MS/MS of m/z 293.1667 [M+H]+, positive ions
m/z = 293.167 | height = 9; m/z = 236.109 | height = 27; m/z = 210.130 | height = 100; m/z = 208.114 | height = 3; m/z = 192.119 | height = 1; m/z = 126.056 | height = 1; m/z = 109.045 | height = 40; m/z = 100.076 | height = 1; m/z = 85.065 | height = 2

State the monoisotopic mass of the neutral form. 292.1587. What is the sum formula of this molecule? C16H21FN2O2. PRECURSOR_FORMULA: C16H22FN2O2+. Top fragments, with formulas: 236.109 C13H15FNO2+, 210.130 C12H17FNO+, 208.114 C12H15FNO+, 109.045 C7H6F+. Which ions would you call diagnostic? 109.045 = fluorobenzyl. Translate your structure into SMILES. O=C(NC1CC1)N(Cc1cccc(F)c1)CC1CCCO1. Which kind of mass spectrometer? Bruker timsTOF Pro 2. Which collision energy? 20 eV. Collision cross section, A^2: 166.5.
